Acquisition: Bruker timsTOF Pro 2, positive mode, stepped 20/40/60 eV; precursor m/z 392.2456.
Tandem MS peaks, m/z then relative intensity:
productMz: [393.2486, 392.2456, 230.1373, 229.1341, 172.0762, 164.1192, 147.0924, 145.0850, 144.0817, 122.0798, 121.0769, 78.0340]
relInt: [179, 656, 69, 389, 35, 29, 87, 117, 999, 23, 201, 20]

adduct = [M+H]+
neutral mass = 391.2372
candidate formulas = C23H29N5O (+2.8 ppm), C15H30F5N5O (+3.3 ppm), C16H34N5O4P (+8.9 ppm); 34 CHNOPSFCl formulas within 10 ppm
formula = C23H29N5O
smiles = CC(CN1CCN(c2ccccn2)CC1)NC(=O)Cc1cn(C)c2ccccc12
